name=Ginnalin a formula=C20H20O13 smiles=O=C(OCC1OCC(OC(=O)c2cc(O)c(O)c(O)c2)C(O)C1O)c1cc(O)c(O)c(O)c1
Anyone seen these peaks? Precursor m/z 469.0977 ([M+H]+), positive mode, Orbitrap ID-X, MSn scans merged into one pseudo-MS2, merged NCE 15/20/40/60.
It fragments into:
[153.0183, 100] [C7H5O4+] [79.0178, 52] [C5H3O+] [51.0230, 45] [C4H3+] [299.0767, 14] [C13H15O8+] [143.0340, 11] [C6H7O4+] [125.0233, 8] [C6H5O3+] [107.0128, 8] [C6H3O2+] [97.0285, 6] [C5H5O2+]
